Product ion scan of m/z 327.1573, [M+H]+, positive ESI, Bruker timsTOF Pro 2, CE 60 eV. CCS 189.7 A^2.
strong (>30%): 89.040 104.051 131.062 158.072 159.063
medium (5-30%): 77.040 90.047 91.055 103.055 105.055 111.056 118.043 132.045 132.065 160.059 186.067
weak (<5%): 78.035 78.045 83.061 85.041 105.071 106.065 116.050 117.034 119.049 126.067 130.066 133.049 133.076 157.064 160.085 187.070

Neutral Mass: 326.1491
Precursor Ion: C16H19N6O2+
Formula: C16H18N6O2
Smiles: Cc1cc(-n2cncn2)ccc1C(=O)N1CCN2C(=O)NCC2C1
